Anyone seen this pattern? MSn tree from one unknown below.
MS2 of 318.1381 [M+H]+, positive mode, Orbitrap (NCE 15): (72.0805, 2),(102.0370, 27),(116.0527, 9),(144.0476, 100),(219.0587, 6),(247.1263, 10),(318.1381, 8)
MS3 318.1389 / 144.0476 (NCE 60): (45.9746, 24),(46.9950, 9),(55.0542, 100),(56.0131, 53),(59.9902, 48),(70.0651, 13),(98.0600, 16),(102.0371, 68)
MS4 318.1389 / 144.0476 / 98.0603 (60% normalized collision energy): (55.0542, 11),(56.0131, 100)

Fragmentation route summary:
C15H20N5OS+, minus C9H10N4 gives C6H10NOS+, minus CH2S gives C5H8NO+
Assigned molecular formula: C15H19N5OS
Propose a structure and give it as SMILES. O=C(CSc1nnnn1-c1ccc(C)c(C)c1)N1CCCC1
What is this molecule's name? 2-[1-(3,4-dimethylphenyl)tetrazol-5-yl]sulfanyl-1-pyrrolidin-1-ylethanone
